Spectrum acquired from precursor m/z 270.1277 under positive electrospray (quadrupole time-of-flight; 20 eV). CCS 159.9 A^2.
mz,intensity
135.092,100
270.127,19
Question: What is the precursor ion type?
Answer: [M+H]+
Question: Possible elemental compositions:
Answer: C12H19N3O2S (+2.3 ppm), C11H21ClFNO3 (+3.8 ppm), C11H24ClNO2S (-4.5 ppm); 18 CHNOPSFCl formulas within 10 ppm
Question: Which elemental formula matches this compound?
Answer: C12H19N3O2S
Question: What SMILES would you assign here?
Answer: C1CCCc2nc(CN(C)S(=O)(=O)C3CC3)cn21
